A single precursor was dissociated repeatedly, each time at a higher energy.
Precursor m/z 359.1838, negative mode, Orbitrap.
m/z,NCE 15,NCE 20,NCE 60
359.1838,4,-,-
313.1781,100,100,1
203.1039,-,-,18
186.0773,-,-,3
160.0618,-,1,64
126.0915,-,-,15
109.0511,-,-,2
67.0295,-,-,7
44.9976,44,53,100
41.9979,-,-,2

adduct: [M+HCOO]-
fragments: 313.1781 C16H21N6O-
formula: C16H22N6O
smiles: O=C(NCCNc1ccc(-n2cccn2)nn1)C1CCCCC1
name: N-(2-((6-(1H-pyrazol-1-yl)pyridazin-3-yl)amino)ethyl)cyclohexanecarboxamide
